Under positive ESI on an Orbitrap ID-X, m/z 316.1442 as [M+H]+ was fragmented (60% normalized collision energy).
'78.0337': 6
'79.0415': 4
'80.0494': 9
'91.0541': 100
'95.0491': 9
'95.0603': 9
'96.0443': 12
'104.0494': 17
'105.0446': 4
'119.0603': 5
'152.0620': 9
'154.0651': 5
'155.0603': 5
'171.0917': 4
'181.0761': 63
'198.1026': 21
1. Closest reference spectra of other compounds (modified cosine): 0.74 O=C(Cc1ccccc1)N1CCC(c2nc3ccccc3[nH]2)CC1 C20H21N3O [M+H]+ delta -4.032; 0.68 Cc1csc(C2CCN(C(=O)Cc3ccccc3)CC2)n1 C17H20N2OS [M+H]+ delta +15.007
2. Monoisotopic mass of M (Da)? 315.1372
3. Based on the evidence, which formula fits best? C20H17N3O
4. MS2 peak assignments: 198.1026 C12H12N3+; 181.0761 C12H9N2+; 91.0541 C7H7+
5. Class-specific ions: 91.0541 = benzyl/tropylium
6. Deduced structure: c1(C(=NNC(=O)Cc2ccccc2)c2ccccc2)cccnc1
